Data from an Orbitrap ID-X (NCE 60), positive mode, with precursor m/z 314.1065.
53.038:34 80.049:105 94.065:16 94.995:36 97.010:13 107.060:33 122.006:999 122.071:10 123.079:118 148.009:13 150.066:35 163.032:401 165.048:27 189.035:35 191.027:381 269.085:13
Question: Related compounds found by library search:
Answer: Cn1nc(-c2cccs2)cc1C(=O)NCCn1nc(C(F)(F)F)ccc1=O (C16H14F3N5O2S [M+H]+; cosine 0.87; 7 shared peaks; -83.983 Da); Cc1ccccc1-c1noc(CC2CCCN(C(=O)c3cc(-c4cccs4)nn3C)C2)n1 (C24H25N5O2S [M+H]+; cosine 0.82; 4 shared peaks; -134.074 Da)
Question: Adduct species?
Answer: [M+H]+
Question: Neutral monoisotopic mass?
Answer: 313.0997
Question: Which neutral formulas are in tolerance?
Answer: C15H15N5OS (-1.6 ppm), C9H14F3N5O4 (-1.8 ppm), C16H16N3O2P (+3.9 ppm); 21 CHNOPSFCl formulas within 5 ppm
Question: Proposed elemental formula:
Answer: C15H15N5OS
Question: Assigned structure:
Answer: c1(C(=O)NCc2cc(C)ncn2)cc(-c2cccs2)nn1C
